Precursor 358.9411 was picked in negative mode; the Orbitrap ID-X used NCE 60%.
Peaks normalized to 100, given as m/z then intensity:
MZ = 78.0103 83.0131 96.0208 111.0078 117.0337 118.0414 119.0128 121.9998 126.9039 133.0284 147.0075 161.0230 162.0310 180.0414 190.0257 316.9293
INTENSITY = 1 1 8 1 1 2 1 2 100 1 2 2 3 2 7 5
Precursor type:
[M-H]-
What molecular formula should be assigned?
C12H9IO5
Elucidated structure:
c1(OC(C)=O)cc(O)c(I)c2oc(C)cc(=O)c12
